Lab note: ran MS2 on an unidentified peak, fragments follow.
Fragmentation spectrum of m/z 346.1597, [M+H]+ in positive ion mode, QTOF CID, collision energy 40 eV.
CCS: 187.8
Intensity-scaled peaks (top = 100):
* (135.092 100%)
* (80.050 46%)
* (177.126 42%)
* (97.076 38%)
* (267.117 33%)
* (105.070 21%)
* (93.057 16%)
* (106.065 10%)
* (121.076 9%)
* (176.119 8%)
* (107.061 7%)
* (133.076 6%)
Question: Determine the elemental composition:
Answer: C18H23N3O2S
Question: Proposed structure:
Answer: C1CN(Cc2ccncc2)CCN1S(=O)(=O)c1cc(C)ccc1C
